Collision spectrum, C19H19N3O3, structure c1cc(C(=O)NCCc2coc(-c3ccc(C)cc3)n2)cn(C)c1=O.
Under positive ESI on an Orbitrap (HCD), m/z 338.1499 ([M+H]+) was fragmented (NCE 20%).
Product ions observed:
ProductMz, rel_int, assignment
110.060, 2, C6H8NO+
136.039, 38, C7H6NO2+
186.091, 100, C12H12NO+
229.097, 5, C13H13N2O2+
338.150, 29, C19H20N3O3+
